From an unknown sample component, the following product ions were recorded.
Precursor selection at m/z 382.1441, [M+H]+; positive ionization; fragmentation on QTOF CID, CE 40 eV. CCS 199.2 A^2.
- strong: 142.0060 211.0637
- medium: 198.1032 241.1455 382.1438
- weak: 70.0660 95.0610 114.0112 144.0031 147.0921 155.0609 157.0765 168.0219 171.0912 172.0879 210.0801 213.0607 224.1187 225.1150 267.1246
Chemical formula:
C20H20ClN5O
From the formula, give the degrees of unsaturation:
13
Annotated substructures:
amide, benzene ring, piperazine, pyrimidine, aryl chloride
Structure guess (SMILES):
Cn1cc(Cl)cc1C(=O)N1CCN(c2ccnc(-c3ccccc3)n2)CC1
